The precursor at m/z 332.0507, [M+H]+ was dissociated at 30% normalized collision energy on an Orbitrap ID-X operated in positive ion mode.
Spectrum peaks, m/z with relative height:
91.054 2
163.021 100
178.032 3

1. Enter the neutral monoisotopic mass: 331.0434
2. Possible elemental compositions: C17H14ClNO2S (+0.1 ppm), C9H10ClN7O5 (+0.7 ppm), C9H18ClN3O4S2 (+2.1 ppm), C14H15ClFNO3S (-3.3 ppm); 46 CHNOPSFCl formulas within 5 ppm
3. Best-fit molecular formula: C17H14ClNO2S
4. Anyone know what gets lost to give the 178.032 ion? C8H7ClO
5. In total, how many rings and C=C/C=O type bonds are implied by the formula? 11
6. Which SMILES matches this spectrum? c1ccc(-c2ccc(CNC(=O)Cc3ccccc3Cl)o2)s1
